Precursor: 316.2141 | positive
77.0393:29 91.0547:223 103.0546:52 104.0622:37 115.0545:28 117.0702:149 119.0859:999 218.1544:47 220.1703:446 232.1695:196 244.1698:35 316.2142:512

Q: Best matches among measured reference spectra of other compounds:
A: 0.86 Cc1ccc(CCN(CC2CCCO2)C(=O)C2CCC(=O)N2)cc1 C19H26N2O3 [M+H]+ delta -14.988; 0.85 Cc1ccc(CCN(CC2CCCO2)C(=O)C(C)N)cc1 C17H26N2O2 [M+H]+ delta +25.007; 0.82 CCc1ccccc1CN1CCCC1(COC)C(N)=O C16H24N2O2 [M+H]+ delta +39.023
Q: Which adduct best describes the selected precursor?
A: [M+H]+
Q: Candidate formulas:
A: C9H27ClFN9 (+2.0 ppm), C17H25N5O (+2.9 ppm), C16H29NO5 (+7.1 ppm); 10 CHNOPSFCl formulas within 10 ppm
Q: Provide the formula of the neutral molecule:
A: C17H25N5O
Q: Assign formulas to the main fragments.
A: 232.1695 C15H22NO+; 220.1703 C14H22NO+; 119.0859 C9H11+; 117.0702 C9H9+; 91.0547 C7H7+
Q: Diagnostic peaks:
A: 91.0547 = benzyl/tropylium, 77.0393 = phenyl
Q: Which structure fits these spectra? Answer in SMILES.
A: Cc1ccc(CCN(Cc2nnn(C)n2)CC2CCCO2)cc1
Q: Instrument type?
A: Bruker timsTOF Pro 2
Q: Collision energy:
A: stepped 20/40/60 eV
Q: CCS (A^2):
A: 174.1
